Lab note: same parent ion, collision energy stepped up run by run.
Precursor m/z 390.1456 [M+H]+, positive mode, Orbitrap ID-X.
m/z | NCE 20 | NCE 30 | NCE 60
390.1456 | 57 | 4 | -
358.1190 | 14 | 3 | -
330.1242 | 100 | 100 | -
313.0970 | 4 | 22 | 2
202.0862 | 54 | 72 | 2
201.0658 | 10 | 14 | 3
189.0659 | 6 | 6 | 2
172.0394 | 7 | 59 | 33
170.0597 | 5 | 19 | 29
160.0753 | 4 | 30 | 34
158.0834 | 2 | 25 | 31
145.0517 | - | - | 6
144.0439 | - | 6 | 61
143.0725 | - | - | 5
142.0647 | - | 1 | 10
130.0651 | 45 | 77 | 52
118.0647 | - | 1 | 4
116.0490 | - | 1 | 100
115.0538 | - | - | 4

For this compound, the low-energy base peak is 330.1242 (C20H16N3O2+) and the high-energy base peak is 116.0490 (C8H6N+).
Best-fit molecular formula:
C22H19N3O4
Deduced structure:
COC(=O)C(Cc1c[nH]c2ccccc12)NC(=O)c1cc(=O)[nH]c2ccccc12
